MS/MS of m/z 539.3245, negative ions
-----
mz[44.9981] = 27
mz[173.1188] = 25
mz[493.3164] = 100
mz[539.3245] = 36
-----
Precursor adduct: [M+HCOO]-
Formula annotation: C28H46O7
PRECURSOR_FORMULA: C29H47O9-
Peak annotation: 493.3164 C28H45O7-; 173.1188 C9H17O3-
Neutral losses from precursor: CH2O2 (formic acid from the adduct) to 493.3164
What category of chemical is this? Bile acids, alcohols and derivatives
Can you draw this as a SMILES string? CC(CC(O)C(C)(O)C1CCC2(O)C3=CC(=O)C4CC(O)C(O)CC4(C)C3CCC12C)C(C)(C)O
Annotated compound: Makisteron-A
MS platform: Orbitrap ID-X
Energy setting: NCE 20
